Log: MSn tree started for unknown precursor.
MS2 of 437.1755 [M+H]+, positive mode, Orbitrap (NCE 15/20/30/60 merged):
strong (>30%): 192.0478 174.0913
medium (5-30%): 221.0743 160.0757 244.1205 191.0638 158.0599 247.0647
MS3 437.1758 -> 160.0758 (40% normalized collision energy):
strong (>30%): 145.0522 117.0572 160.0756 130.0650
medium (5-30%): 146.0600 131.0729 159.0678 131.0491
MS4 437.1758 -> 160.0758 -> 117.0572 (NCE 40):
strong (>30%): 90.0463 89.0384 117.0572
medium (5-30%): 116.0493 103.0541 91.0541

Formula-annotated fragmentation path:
C22H25N6O2S+ -(C12H15N5OS)-> C10H10NO+ -(C2H3O)-> C8H7N+
Q: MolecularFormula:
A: C22H24N6O2S
Q: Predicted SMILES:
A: COc1ccc2c(CCNC(=O)C(C)Sc3nnnn3-c3cccc(C)c3)c[nH]c2c1
